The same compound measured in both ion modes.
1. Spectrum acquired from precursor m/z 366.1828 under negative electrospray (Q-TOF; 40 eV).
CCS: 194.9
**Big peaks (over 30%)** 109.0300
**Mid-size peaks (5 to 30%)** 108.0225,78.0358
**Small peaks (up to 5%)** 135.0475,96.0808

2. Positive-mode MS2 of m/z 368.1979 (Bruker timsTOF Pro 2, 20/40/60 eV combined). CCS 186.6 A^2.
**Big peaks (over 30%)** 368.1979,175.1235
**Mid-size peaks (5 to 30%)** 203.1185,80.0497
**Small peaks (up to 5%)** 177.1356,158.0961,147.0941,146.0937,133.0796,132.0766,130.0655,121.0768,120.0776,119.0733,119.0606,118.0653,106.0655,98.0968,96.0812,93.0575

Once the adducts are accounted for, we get 367.1901 from 366.1828 as [M-H]-; 367.1906 from 368.1979 as [M+H]+.
Which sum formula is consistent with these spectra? C21H25N3O3. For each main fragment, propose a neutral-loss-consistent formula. from the [M-H]- precursor, 109.0300 C6H5O2-; 78.0358 C5H4N-. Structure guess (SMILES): O=C(NCC1COc2ccccc2O1)N1CCCCCC1c1ccncc1.
